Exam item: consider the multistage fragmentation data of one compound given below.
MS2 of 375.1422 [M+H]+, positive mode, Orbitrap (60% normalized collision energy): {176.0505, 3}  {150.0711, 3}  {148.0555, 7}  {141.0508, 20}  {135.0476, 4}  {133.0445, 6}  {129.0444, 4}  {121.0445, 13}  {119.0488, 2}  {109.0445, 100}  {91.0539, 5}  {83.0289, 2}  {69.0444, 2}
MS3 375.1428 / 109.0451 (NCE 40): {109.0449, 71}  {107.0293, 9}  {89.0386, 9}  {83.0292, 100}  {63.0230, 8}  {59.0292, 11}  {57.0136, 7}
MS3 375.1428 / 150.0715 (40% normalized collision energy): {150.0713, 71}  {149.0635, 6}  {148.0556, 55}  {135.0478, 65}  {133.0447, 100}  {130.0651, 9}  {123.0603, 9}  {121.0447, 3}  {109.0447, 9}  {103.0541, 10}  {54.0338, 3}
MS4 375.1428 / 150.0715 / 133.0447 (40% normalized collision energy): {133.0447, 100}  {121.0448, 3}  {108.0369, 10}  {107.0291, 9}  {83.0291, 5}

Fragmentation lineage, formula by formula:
C19H18F3N4O+, minus C12H12F2N4O gives C7H6F+
C19H18F3N4O+, minus C10H9F2N3O gives C9H9FN+, minus H3N gives C9H6F+
formula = C19H17F3N4O
smiles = CC(c1ccc(F)c(F)c1)N(C)C(=O)c1cn(Cc2cccc(F)c2)nn1
